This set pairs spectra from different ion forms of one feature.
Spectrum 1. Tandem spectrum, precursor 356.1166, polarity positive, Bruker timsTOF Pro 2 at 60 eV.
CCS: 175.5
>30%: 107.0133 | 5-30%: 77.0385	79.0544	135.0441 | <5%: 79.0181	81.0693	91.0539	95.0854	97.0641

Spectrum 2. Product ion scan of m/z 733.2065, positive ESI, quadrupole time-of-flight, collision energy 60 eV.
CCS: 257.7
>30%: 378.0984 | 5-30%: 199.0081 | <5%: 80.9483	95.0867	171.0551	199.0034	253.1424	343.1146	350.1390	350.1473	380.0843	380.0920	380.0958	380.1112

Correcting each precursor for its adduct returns 355.1093 from 356.1166 as [M+H]+, 355.1086 from 733.2065 as [2M+Na]+.
- Determine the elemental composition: C16H21NO6S
- Identify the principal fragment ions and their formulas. from the [M+H]+ precursor, 135.0441 C8H7O2+, 107.0133 C6H3O2+, 79.0544 C6H7+, 79.0181 C5H3O+, 77.0385 C6H5+
- Canonical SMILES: O=S(=O)(NC1CC(O)C12CCOCC2)c1cccc2c1OCCO2
